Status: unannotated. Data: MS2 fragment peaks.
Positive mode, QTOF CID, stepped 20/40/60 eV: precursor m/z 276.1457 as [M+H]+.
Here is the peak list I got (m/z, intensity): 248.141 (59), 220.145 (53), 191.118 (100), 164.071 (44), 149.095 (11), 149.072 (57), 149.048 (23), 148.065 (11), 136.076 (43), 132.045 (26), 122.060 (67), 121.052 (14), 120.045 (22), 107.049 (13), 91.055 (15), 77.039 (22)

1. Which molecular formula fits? C13H17N5O2
2. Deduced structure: c1cc(OCCC)cc(C)c1NC(=O)Cn1cnnn1
